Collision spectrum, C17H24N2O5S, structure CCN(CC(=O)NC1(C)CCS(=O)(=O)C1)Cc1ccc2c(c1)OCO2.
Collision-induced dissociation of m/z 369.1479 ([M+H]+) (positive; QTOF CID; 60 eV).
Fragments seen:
# MZ|I(rel)|annotation
77.0386|23|C6H5+
79.0542|9|C6H7+
105.0338|11|C7H5O+
135.0446|100|C8H7O2+
Ion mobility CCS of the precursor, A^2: 183.8
